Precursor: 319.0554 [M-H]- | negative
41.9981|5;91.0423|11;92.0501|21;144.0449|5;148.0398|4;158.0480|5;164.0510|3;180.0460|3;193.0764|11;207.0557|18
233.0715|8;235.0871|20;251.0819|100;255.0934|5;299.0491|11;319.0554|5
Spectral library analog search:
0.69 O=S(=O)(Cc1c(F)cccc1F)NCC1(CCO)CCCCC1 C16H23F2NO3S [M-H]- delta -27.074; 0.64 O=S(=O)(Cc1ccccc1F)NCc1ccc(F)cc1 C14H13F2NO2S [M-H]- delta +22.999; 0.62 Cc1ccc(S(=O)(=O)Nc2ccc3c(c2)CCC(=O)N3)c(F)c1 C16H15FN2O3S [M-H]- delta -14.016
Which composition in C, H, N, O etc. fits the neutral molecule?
C15H13FN2O3S
Formula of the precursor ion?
C15H12FN2O3S-
Which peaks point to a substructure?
41.9981 = cyanate
What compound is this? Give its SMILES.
O=C1CCc2cc(S(=O)(=O)Nc3ccccc3)c(F)cc2N1
Which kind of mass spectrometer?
Orbitrap ID-X
Collision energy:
NCE 45
